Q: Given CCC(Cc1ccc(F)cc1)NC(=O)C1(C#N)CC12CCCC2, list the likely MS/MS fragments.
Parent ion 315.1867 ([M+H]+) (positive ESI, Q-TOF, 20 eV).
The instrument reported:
97.040 <7> [C4H5N2O+] 109.045 <100> [C7H6F+] 148.076 <15> [C9H10NO+] 151.092 <10> [C10H12F+] 165.103 <27> [C9H13N2O+] 315.187 <17> [C19H24FN2O+]
Ion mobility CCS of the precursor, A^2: 175.6
